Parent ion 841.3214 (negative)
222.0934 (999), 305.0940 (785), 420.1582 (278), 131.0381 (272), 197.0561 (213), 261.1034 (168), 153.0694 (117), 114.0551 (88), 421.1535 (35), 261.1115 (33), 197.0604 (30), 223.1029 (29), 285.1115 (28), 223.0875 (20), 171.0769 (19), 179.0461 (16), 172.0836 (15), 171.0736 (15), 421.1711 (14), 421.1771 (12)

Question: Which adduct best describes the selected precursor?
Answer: [2M-H]-
Question: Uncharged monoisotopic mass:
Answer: 421.1638
Question: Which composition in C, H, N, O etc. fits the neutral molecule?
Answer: C23H23N3O5
Question: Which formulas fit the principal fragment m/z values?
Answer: 420.1582 C23H22N3O5-, 305.0940 C18H13N2O3-, 261.1034 C17H13N2O-, 222.0934 C15H12NO-, 197.0561 C8H9N2O4-, 114.0551 C5H8NO2-
Question: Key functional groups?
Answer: carboxylic acid; amide; lactam; benzene ring; pyrrolidine
Question: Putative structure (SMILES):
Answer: C1CCN(C(=O)CNC(=O)C2c3ccccc3C(=O)N2Cc2ccccc2)C1C(=O)O
Question: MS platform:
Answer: Bruker timsTOF Pro 2
Question: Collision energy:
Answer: 60 eV
Question: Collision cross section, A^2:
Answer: 273.9
